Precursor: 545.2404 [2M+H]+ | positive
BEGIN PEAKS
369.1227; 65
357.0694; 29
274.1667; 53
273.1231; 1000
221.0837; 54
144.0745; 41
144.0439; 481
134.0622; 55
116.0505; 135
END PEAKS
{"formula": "C15H16N2O3", "fragments": "273.1231 C15H17N2O3+; 144.0439 C9H6NO+; 116.0505 C8H6N+", "smiles": "O=C(O)C1CCCN(C(=O)c2ccc3[nH]ccc3c2)C1", "instrument": "Bruker timsTOF Pro 2", "collision_energy": "stepped 20/40/60 eV", "ccs": "220.2"}
